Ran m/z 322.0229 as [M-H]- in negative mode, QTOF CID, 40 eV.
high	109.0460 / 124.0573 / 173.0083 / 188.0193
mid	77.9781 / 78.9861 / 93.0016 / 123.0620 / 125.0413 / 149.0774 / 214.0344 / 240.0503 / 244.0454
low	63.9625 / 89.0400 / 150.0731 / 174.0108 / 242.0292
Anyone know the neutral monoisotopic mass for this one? 323.0297
Major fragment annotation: 244.0454 C10H11FNO3S-; 240.0503 C11H11FNO2S-; 214.0344 C9H9FNO2S-; 188.0193 C7H7FNO2S-; 173.0083 C7H6FO2S-; 109.0460 C7H6F-; 93.0016 C2H5O2S-; 78.9861 CH3O2S-
Suggest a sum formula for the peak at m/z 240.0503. C11H11FNO2S-
Formula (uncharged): C11H14FNO5S2
What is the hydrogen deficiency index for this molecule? 5
Identify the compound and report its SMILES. Cc1cc(F)cc(S(=O)(=O)NC2CS(=O)(=O)CC2O)c1
